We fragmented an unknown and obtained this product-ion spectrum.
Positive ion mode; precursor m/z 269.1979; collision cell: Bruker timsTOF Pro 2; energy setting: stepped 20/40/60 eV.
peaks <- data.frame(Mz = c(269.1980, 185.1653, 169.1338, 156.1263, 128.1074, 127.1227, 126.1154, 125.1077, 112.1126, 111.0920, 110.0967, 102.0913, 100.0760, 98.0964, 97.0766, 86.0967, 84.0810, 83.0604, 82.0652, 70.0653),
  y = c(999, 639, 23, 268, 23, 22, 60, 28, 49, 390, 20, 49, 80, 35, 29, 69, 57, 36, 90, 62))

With [M+H]+ as the ion type, we get M = 269.1979 - 1.0073 = 268.1906.
Mass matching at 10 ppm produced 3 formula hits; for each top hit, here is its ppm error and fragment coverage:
C10H25FN4O3 -1.7 ppm, 6%
C13H24N4O2 +2.6 ppm, 99%
C8H25ClN8 +5.8 ppm, 3%
The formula C13H24N4O2 best accounts for the observed fragments, at +2.6 ppm and RDBE 4.
Reading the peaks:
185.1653 C10H21N2O+, loss of C3H4N2O
156.1263 C8H16N2O+, loss of C5H9N2O
111.0920 C6H11N2+, loss of C7H14N2O2
100.0760 C5H10NO+, loss of C8H15N3O
86.0967 C5H12N+, loss of C8H13N3O2
82.0652 C5H8N+, loss of C8H17N3O2
70.0653 C4H8N+, loss of C9H17N3O2
Suggested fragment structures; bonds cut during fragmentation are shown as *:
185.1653 *CN1CCN(CC(C)O)C(CC)C1
111.0920 *N1CCN(*)C(CC)C1
100.0760 *CCN(*)CC(C)O
Answer: C13H24N4O2, CCC1CN(Cc2noc(C)n2)CCN1CC(C)O
